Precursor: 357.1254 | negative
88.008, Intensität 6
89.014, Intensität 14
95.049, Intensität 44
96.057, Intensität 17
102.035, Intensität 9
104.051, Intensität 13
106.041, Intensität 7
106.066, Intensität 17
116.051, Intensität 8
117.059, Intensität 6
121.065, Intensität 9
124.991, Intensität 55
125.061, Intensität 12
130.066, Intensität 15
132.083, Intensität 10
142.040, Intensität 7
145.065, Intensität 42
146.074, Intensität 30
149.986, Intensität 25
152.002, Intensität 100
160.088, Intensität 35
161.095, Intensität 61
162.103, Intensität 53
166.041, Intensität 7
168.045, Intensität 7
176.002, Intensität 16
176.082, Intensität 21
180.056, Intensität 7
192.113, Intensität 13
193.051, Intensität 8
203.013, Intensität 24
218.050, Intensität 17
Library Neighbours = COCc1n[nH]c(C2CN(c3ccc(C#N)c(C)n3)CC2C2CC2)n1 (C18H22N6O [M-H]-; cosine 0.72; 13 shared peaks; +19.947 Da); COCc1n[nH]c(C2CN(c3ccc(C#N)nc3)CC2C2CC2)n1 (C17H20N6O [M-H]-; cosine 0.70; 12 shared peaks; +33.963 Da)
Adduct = [M-H]-
Formula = C17H19ClN6O
Fragments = 162.103 C9H12N3-, 152.002 C6H3ClN3-, 124.991 C5H2ClN2-
Smiles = COCc1n[nH]c(C2CN(c3ccc(Cl)c(C#N)n3)CC2C2CC2)n1
Instrument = Bruker timsTOF Pro 2
Collision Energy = 60 eV
Ccs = 192.4
